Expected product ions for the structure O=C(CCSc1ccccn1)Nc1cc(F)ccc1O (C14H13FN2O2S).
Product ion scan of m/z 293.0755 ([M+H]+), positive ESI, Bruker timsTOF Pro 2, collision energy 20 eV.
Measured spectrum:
m/z: 112.022, 166.033, 182.062, 293.076
INTENSITY: 999, 274, 458, 45
annotation: C5H6NS+, -, C9H9FNO2+, C14H14FN2O2S+
Ion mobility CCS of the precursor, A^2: 165.6
